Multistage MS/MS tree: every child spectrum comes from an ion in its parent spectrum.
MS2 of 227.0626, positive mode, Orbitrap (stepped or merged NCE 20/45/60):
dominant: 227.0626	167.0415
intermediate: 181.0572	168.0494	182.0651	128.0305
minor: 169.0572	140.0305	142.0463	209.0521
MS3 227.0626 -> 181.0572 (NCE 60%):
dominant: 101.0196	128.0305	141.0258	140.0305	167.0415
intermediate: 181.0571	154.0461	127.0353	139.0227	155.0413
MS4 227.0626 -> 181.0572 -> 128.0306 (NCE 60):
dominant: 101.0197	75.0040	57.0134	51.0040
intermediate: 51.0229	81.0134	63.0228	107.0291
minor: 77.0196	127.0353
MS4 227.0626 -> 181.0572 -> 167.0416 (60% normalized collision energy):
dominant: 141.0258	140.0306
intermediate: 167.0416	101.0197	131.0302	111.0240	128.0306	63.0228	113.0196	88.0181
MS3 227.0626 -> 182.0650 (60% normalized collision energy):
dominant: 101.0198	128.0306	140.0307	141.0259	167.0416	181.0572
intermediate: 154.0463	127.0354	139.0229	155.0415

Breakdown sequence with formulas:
C10H9F2N2O2+ -(CH2O2)-> C9H7F2N2+ -(C3H3N)-> C6H4F2N+
C10H9F2N2O2+ -(CH2O2)-> C9H7F2N2+ -(CH2)-> C8H5F2N2+
C10H9F2N2O2+ -(CHO2)-> C9H8F2N2+
Ionized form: [M+H]+
So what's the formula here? C10H8F2N2O2
Canonical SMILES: Cc1nc2cc(F)c(F)cc2n1CC(=O)O
